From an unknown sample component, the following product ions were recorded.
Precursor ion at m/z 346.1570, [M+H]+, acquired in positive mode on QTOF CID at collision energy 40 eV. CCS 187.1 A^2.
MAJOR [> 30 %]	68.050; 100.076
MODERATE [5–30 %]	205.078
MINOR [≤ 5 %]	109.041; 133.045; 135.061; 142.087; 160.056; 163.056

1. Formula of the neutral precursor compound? C18H20FN3O3
2. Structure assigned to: 1-[(2R,4S)-2-{5-[2-(4-fluorophenyl)cyclopropyl]-1,3,4-oxadiazol-2-yl}-4-methoxypyrrolidin-1-yl]ethan-1-one
3. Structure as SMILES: COC1CC(c2nnc(C3CC3c3ccc(F)cc3)o2)N(C(C)=O)C1
